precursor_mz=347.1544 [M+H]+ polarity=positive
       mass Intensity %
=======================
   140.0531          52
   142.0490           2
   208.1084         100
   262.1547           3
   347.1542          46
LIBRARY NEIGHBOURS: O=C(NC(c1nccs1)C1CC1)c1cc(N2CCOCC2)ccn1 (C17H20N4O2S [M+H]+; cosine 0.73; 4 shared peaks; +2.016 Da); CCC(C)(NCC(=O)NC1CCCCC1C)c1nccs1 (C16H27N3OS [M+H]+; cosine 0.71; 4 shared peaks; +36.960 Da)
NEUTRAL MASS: 346.1463
FORMULA: C17H22N4O2S
FRAGMENTS: 208.1084 C10H14N3O2+, 140.0531 C7H10NS+
SMILES: C1COCCN1c1ccnc(C(=O)NC(C)(CC)c2nccs2)c1
NAME: 4-(morpholin-4-yl)-N-[2-(1,3-thiazol-2-yl)butan-2-yl]pyridine-2-carboxamide
INSTRUMENT: Bruker timsTOF Pro 2
COLLISION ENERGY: 20 eV
CCS: 184.2
